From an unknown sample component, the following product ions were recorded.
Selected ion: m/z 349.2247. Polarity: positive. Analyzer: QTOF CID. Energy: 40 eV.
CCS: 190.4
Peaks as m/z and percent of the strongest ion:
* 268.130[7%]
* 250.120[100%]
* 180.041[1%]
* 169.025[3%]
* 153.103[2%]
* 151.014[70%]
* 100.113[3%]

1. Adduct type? [M+H]+
2. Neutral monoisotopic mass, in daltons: 348.2161
3. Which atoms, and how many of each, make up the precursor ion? C18H29N4O3+
4. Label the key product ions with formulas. 250.120 C12H16N3O3+, 151.014 C6H3N2O3+, 100.113 C6H14N+
5. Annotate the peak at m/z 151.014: C6H3N2O3+
6. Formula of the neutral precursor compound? C18H28N4O3
7. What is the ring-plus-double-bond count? 7
8. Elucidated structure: Cn1nc(C(=O)N2CCC(C)(C)C2)c(O)c1C(=O)N1CCC(C)(C)C1
9. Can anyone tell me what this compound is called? 3,5-bis(3,3-dimethylpyrrolidine-1-carbonyl)-1-methyl-1H-pyrazol-4-ol
